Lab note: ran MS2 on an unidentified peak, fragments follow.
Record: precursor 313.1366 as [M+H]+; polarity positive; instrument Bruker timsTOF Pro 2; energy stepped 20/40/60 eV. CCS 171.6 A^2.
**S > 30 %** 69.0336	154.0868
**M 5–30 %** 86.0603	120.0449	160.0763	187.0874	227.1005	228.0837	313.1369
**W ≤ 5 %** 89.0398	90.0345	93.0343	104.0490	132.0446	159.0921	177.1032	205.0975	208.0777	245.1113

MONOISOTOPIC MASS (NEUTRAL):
312.1285
What's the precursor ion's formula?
C15H19F2N2O3+
Peak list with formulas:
227.1005 C11H13F2N2O+, 160.0763 C10H10NO+, 154.0868 C8H12NO2+, 86.0603 C4H8NO+, 69.0336 C4H5O+
Fragment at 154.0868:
C8H12NO2+
Interpret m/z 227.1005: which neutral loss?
C4H6O2
Formula:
C15H18F2N2O3
What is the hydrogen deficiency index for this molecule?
7
Detected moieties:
amide; benzene ring
Structural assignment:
FC(F)Oc1ccccc1NC(=O)CCCNC(=O)C1CC1
